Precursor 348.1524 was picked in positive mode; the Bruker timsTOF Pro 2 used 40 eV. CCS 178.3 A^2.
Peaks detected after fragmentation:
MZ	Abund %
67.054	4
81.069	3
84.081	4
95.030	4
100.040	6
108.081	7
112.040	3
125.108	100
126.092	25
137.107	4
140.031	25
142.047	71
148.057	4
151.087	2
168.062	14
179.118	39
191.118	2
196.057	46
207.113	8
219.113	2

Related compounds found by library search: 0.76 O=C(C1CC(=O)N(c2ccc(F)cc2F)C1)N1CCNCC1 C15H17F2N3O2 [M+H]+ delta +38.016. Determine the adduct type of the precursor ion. [M+H]+. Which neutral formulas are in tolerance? C18H19F2N3O2 (+1.7 ppm), C11H26ClN3O7 (-2.3 ppm), C20H26ClNS (-6.7 ppm); 64 CHNOPSFCl formulas within 10 ppm. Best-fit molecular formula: C18H19F2N3O2. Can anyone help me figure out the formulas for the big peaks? 207.113 C11H15N2O2+; 196.057 C10H8F2NO+; 179.118 C10H15N2O+; 168.062 C9H8F2N+; 142.047 C7H6F2N+; 140.031 C7H4F2N+; 137.107 C8H13N2+; 125.108 C7H13N2+. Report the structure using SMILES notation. O=C1CC(c2nc(CC3CCCC3)no2)CN1c1c(F)cccc1F. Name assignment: 4-[3-(cyclopentylmethyl)-1,2,4-oxadiazol-5-yl]-1-(2,6-difluorophenyl)pyrrolidin-2-one.
